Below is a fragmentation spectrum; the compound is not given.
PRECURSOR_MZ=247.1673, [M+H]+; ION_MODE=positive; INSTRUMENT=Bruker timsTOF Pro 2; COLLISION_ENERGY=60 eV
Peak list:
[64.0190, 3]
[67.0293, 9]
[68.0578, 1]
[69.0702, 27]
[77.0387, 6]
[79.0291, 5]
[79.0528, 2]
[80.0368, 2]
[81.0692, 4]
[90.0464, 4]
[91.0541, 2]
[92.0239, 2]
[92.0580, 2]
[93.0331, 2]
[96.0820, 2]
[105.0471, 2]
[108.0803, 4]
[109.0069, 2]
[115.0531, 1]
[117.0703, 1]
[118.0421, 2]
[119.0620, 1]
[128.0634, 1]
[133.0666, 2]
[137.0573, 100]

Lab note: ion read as [M+H]+, so M = 247.1673 - 1.0073 = 246.1600 Da.
For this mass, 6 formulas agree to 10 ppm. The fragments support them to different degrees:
C14H21F3 +2.0 ppm, 70%
C12H18N6 +3.0 ppm, 95%
C11H23ClN4 -4.5 ppm, 74%
C11H22N2O4 +8.4 ppm, 71%
Looks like C12H18N6 is the answer: fragments fit, +3.0 ppm, RDBE 7.
Consistent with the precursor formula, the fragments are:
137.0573 C4H5N6+, loss of C8H14
108.0803 C7H10N+, loss of C5H9N5
81.0692 C6H9+, loss of C6H10N6
69.0702 C5H9+, loss of C7H10N6
Match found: C12H18N6 / CC1CCCC(Nc2ccc3nnnn3n2)C1C
